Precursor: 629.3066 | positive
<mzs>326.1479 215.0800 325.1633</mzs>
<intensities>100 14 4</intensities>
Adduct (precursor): [2M+Na]+
MolecularFormula: C16H21N3O3
Inferred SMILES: Cc1nc(C(C)(C)C)[nH]c(=O)c1C(=O)N(C)Cc1ccco1
MS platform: Bruker timsTOF Pro 2
CE: 40 eV
CCS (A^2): 256.2
